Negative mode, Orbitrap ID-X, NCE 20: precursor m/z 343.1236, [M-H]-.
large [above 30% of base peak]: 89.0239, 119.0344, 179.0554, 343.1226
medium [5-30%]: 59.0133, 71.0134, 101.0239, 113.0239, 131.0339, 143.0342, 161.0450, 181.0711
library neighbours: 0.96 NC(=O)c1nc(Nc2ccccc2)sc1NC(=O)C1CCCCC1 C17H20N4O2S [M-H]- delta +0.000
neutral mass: 344.1319
formula: C12H24O11
precursor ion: C12H23O11-
class: Fatty acyl glycosides
np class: Carbohydrates / Saccharides / Disaccharides
smiles: OC(C(O)CO)C(OC1OC(CO)C(O)C(O)C1O)C(O)CO
reported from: Helianthus annuus
